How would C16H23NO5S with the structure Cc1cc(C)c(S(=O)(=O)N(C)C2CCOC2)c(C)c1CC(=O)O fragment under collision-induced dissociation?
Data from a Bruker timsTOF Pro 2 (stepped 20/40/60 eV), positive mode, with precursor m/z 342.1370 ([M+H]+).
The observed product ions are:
84.0815 20
91.0548 26
105.0706 18
107.0858 13
121.1018 22
131.0860 38
135.0809 21
149.0966 31
159.0809 27
177.0912 100
342.1386 18
Collision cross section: 170.2
